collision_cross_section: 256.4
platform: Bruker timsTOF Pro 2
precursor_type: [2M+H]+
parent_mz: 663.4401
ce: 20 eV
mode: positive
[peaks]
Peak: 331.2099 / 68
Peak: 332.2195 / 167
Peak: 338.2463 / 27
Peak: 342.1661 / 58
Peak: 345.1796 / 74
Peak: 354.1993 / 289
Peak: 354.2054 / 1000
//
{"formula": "C20H29NO3", "fragments": "332.2195 C20H30NO3+", "rdbe": "7"}
